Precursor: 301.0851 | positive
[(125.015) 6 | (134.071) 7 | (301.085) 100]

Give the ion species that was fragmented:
[M+H]+
Which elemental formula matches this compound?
C15H13ClN4O
Major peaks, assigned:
134.071 C7H8N3+, 125.015 C7H6Cl+
Candidate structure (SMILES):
Cc1cn2nc(C(=O)NCc3ccccc3Cl)ccc2n1
Which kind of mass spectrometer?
Orbitrap ID-X
Which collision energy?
NCE 20%
